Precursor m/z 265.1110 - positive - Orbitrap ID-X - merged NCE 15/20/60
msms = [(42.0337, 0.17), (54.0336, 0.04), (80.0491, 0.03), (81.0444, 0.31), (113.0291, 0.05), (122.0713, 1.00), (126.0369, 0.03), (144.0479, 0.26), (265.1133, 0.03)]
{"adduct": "[M]+", "formula": "C12H17N4OS+", "fragments": "144.0479 C6H10NOS+; 126.0369 C6H8NS+; 122.0713 C6H8N3+; 113.0291 C5H7NS+", "smiles": "Cc1ncc(C[n+]2csc(CCO)c2C)c(N)n1", "name": "thiamine", "reported_from": "Escherichia coli, Homo sapiens, Trigonella foenum-graecum, Saccharomyces cerevisiae and 1 more"}
